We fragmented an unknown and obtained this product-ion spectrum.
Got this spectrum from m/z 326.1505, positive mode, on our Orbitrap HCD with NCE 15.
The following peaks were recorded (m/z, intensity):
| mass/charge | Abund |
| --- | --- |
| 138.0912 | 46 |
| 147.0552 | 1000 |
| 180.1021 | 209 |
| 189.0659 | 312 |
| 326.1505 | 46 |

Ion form [M+H]+; neutral M computed as 326.1505 - 1.0073 = 325.1432.
18 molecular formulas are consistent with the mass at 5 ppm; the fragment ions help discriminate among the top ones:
C11H19N9OS -0.3 ppm, 100%
C15H20FN3O4 -1.7 ppm, 100%
C18H19N3O3 +1.8 ppm, 100%
C13H20ClN7O +4.4 ppm, 100%
Candidate C18H19N3O3 preferred (+1.8 ppm, RDBE 11); candidates such as C11H19N9OS achieve the same coverage only with more heteroatom kinds.
Fragment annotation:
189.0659 C10H9N2O2+, loss of C8H11NO
180.1021 C10H14NO2+, loss of C8H6N2O
147.0552 C8H7N2O+, loss of C10H13NO2
138.0912 C8H12NO+, loss of C10H8N2O2
Here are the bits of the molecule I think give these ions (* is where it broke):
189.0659 *C(=O)CC1Nc2ccccc2NC1=O
180.1021 *CC(=O)Nc1ccc(OCC)cc1
147.0552 *C1Nc2ccccc2NC1=O
138.0912 *Nc1ccc(OCC)cc1
Best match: CCOc1ccc(NC(=O)CC2Nc3ccccc3NC2=O)cc1 [C18H19N3O3]
